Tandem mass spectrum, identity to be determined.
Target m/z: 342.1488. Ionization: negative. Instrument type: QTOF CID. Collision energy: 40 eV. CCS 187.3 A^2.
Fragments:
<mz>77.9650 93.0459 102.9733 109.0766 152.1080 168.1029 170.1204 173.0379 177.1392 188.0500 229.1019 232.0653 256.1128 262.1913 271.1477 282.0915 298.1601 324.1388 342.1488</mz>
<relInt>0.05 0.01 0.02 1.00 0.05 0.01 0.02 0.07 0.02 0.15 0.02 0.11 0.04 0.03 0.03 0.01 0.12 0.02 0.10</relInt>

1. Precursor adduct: [M-H]-
2. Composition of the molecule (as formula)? C15H25N3O4S
3. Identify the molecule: 4-(1-{[1-(propan-2-yl)-1H-pyrazol-4-yl]sulfonyl}piperidin-2-yl)butanoic acid
4. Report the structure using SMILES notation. C(CC(=O)O)CC1CCCCN1S(=O)(=O)c1cnn(C(C)C)c1
